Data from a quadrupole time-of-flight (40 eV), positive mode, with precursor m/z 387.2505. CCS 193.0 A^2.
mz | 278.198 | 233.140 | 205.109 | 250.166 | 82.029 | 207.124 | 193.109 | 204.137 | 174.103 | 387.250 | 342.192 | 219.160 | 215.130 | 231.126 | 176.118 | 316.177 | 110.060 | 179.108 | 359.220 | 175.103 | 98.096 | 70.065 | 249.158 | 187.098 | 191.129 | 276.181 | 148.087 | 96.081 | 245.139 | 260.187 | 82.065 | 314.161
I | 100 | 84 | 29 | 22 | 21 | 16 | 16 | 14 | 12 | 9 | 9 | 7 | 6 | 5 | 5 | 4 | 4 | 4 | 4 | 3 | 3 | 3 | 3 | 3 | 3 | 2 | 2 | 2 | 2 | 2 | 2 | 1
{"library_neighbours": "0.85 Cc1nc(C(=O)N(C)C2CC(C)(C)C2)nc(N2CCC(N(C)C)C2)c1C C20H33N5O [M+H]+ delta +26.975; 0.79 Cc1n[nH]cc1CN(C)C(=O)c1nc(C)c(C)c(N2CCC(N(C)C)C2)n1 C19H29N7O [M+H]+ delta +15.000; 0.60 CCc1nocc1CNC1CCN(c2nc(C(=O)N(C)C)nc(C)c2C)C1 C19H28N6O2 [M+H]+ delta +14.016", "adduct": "[M+H]+", "candidate_formulas": "C20H30N6O2 (+0.5 ppm), C22H39ClOS (+5.7 ppm), C12H31FN8O5 (+8.0 ppm); 45 CHNOPSFCl formulas within 10 ppm", "formula": "C20H30N6O2", "precursor_ion": "C20H31N6O2+", "fragments": "278.198 C14H24N5O+; 250.166 C12H20N5O+; 233.140 C12H17N4O+; 205.109 C10H13N4O+; 82.029 C4H4NO+", "smiles": "CCc1nocc1CN(C)C(=O)c1nc(C)c(C)c(N2CCC(N(C)C)C2)n1"}
